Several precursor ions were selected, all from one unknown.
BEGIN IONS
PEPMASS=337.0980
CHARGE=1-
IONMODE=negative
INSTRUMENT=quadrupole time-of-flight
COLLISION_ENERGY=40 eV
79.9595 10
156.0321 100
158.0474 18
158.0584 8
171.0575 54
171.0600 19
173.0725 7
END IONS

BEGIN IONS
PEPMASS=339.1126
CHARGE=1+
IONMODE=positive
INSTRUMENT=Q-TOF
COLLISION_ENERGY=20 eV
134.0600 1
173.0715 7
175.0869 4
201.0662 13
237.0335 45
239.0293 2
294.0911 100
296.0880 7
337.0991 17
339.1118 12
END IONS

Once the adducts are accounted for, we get 338.1053 from 337.0980 as [M-H]-; 338.1053 from 339.1126 as [M+H]+.
FORMULA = C14H18N4O4S
FRAGMENTS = from the [M-H]- precursor, 173.0725 C10H9N2O-, 171.0575 C10H7N2O-
SMILES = COc1ccccc1-n1cc(S(=O)(=O)N(C)C(C)C(N)=O)cn1
